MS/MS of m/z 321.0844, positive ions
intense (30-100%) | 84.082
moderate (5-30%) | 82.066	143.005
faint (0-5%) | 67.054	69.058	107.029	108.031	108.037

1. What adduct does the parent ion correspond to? [M+H]+
2. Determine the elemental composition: C13H18ClFN2O2S
3. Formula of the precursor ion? C13H19ClFN2O2S+
4. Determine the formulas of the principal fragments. 143.005 C7H5ClF+, 84.082 C5H10N+, 82.066 C5H8N+
5. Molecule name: 2-chloro-4-fluoro-N,5-dimethyl-N-(piperidin-4-yl)benzene-1-sulfonamide
6. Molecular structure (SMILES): Cc1cc(S(=O)(=O)N(C)C2CCNCC2)c(Cl)cc1F
7. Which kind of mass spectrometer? Bruker timsTOF Pro 2
8. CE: 60 eV
